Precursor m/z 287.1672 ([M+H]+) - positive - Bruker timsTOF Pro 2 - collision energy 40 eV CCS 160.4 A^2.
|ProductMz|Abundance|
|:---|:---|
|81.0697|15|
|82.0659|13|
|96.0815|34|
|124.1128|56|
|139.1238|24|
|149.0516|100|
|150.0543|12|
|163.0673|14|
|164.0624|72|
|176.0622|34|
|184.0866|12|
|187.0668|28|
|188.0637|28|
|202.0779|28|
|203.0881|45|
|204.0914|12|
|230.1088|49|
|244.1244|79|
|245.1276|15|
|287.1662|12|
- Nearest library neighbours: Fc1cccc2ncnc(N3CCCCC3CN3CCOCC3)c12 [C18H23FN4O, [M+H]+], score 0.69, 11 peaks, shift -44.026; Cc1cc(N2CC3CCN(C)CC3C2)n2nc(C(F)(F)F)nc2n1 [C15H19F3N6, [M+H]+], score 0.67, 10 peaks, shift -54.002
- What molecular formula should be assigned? C16H19FN4
- Functional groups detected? tertiary amine; benzene ring; pyrrolidine; pyrimidine; aryl fluoride
- Proposed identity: rac-5-fluoro-4-[(1R,6S)-3-methyl-3,9-diazabicyclo[4.2.1]nonan-9-yl]quinazoline
- Give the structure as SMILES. CN1CCC2CCC(C1)N2c1ncnc2cccc(F)c12
